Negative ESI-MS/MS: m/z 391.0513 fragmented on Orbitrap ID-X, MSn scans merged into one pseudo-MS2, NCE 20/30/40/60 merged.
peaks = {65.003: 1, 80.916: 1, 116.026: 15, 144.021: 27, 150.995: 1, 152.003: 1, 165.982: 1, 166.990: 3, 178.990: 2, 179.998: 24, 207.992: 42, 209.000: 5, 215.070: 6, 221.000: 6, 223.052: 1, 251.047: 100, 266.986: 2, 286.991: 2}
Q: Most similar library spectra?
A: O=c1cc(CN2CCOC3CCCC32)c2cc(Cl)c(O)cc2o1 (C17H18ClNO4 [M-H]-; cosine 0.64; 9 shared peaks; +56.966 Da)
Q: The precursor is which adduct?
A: [M-H]-
Q: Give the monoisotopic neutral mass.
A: 392.0598
Q: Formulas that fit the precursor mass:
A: C15H15ClF2N2O6 (-0.2 ppm), C14H7F3N8O3 (-1.9 ppm), C18H17ClN2O4S (-3.0 ppm), C25H13O3P (-4.2 ppm); 116 CHNOPSFCl formulas within 5 ppm
Q: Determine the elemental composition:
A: C18H17ClN2O4S
Q: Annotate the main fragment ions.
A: 221.000 C11H6ClO3-; 215.070 C13H11O3-; 209.000 C10H6ClO3-; 207.992 C10H5ClO3-; 179.998 C9H5ClO2-; 166.990 C8H4ClO2-
Q: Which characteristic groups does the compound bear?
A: amide, benzene ring, thiazole, aryl chloride
Q: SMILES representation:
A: CCCCc1cc(=O)oc2cc(OCC(=O)Nc3nccs3)c(Cl)cc12
